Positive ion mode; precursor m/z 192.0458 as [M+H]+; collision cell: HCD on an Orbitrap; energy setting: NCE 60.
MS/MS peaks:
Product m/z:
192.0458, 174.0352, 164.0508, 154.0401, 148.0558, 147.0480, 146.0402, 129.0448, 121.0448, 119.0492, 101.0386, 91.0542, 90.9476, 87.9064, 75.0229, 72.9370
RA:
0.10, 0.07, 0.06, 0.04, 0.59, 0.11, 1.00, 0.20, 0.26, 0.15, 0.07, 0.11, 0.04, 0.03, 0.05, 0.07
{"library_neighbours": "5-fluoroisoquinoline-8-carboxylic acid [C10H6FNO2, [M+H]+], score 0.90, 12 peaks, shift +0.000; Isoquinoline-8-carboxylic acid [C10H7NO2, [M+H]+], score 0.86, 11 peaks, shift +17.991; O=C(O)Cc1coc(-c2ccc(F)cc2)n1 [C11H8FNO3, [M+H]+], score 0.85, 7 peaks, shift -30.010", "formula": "C10H6FNO2", "precursor_ion": "C10H7FNO2+", "rdbe": "8", "smiles": "O=C(O)c1cc(F)cc2ccncc12", "name": "6-fluoroisoquinoline-8-carboxylic acid"}
